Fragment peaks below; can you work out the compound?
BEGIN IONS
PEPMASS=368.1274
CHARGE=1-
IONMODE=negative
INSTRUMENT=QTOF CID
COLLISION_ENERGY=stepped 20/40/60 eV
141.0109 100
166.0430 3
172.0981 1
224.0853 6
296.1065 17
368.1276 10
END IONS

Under [M-H]-, neutral M equals 368.1274 + 1.0073 = 369.1347 Da.
My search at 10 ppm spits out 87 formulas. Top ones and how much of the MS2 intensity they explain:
C13H21F2N3O7 -0.2 ppm, 100%
C17H16FN7O2 -0.7 ppm, 100%
C18H24ClNO5 +1.0 ppm, 100%
C17H24NO6P +1.5 ppm, 100%
Coverage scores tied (C18H24ClNO5, C13H21F2N3O7); formula set to C18H24ClNO5 (+1.0 ppm, RDBE 7).
Fragments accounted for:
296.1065 C15H19ClNO3-, loss of C3H4O2
224.0853 C12H15ClNO-, loss of C6H8O4
141.0109 C7H6ClO-, loss of C11H17NO4
Bond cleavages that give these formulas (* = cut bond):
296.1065 *N(C(=O)C(C)Oc1ccc(Cl)cc1C)C1CCOCC1
141.0109 *Oc1ccc(Cl)cc1C
Everything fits Cc1cc(Cl)ccc1OC(C)C(=O)N(CCC(=O)O)C1CCOCC1, a C18H24ClNO5 molecule.
